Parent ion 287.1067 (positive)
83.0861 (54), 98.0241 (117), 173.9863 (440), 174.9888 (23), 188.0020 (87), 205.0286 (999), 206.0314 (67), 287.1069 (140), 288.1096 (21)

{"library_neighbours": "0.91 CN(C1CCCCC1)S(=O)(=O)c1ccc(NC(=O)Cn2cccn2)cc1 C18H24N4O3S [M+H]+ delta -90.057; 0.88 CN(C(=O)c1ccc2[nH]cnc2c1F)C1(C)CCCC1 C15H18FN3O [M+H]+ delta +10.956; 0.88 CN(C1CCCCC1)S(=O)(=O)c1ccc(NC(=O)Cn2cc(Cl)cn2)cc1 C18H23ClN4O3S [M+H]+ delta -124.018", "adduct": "[M+H]+", "neutral_mass": "286.0987", "formula": "C12H18N2O4S", "rdbe": "5", "groups": "amide, sulfonamide, furan", "smiles": "CNS(=O)(=O)c1ccc(C(=O)NCC2(C)CCC2)o1", "instrument": "Bruker timsTOF Pro 2", "collision_energy": "20/40/60 eV combined", "ccs": "170.6"}
